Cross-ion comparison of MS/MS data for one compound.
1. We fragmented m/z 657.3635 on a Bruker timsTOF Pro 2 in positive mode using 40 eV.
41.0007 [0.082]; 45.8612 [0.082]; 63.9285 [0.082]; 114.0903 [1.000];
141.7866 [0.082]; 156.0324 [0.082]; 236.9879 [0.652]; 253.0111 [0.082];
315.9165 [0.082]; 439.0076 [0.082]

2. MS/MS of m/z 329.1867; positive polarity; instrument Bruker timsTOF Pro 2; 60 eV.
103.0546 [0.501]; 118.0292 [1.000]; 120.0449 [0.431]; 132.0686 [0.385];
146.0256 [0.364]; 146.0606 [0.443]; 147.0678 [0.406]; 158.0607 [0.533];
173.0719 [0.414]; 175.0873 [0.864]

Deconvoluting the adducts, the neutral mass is 328.1781 from 657.3635 as [2M+H]+, 328.1794 from 329.1867 as [M+H]+.
{"formula": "C19H24N2O3", "fragments": "from the [2M+H]+ precursor, 156.0324 C9H4N2O+; 114.0903 C6H12NO+; 41.0007 C2HO+", "smiles": "Cc1cnc(-c2cccc(NC(=O)C3CCCOC3C(C)C)c2)o1"}
